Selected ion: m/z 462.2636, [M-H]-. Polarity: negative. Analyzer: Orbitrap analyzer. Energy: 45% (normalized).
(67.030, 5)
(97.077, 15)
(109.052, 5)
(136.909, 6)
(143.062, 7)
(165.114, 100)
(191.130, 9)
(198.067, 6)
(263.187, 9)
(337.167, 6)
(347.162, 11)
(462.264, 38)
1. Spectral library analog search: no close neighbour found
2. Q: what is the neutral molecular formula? C25H33N7O2
3. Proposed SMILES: CCCCNc1ncc(C(=O)NCc2ccc(-n3ccnc3)cc2)c(NC2CCC(O)CC2)n1
